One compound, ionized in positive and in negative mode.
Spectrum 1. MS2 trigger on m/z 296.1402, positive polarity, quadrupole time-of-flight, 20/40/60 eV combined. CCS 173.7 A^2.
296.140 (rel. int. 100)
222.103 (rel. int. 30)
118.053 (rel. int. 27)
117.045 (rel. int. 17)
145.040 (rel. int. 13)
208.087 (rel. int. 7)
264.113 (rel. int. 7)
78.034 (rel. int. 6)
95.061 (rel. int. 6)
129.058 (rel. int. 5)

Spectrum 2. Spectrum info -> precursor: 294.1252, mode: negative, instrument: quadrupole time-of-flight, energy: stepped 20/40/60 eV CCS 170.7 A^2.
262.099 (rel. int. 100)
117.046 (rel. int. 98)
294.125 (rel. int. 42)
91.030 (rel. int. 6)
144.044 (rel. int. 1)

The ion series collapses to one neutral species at 295.1329 from 296.1402 as [M+H]+, 295.1325 from 294.1252 as [M-H]-.
1. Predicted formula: C17H17N3O2
2. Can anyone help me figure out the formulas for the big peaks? from the [M-H]- precursor, 262.099 C16H12N3O-; 117.046 C7H5N2-
3. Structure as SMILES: COCCc1ccccc1NC(=O)c1ccc2nccn2c1
